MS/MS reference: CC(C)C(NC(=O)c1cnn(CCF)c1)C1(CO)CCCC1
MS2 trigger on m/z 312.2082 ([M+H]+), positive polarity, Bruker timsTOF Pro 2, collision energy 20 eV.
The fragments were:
mz,intensity,formula
81.070,173,C6H9+
95.086,107,C7H11+
137.133,249,C10H17+
141.047,342,C6H6FN2O+
158.073,999,C6H9FN3O+
294.198,140,C16H25FN3O+
312.209,480,C16H27FN3O2+
Ion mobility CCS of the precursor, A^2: 176.4
